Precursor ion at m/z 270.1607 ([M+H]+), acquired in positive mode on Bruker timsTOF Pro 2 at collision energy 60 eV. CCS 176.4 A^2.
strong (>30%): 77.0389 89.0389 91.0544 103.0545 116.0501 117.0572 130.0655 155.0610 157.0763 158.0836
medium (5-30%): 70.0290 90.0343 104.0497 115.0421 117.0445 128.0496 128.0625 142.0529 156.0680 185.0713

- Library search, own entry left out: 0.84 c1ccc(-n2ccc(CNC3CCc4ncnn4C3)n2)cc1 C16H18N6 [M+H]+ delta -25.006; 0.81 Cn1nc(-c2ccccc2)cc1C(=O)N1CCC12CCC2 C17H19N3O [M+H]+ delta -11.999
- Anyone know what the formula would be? C16H19N3O
- Number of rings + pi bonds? 9
- Enter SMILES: Cc1ccn(-c2ccc(C(=O)NC3CC(C)C3)cc2)n1
